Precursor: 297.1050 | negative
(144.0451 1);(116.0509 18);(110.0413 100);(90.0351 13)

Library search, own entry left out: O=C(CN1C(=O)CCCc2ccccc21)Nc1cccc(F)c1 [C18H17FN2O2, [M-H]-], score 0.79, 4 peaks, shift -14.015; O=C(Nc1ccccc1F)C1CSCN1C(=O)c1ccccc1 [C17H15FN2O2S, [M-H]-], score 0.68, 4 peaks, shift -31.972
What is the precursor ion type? [M-H]-
neutral_monoisotopic_mass: 298.1118
Formulas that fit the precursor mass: C19H19ClO (-0.6 ppm), C17H15FN2O2 (+1.7 ppm), C20H14N2O (+5.6 ppm), C12H21F2O4P (-7.6 ppm); 37 CHNOPSFCl formulas within 10 ppm
What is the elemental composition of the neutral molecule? C17H15FN2O2
Mass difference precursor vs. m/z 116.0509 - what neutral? C9H8FNO2
Structure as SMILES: CC(=O)N1c2ccccc2CC1C(=O)Nc1ccc(F)cc1
Instrument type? Bruker timsTOF Pro 2
CE: 60 eV
Collision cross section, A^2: 169.9
